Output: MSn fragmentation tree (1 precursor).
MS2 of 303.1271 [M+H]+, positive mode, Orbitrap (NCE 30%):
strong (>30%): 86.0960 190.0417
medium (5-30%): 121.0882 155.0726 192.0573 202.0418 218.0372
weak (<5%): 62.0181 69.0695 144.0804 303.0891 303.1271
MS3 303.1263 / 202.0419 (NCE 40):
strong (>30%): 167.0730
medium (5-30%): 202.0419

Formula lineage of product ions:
C17H20ClN2O+, minus C5H11NO gives C12H9ClN+
What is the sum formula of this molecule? C17H19ClN2O
What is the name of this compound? 2-[1-(4-chlorophenyl)-1H-pyrrol-2-yl]-N-cyclopentylacetamide
Inferred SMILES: O=C(Cc1cccn1-c1ccc(Cl)cc1)NC1CCCC1
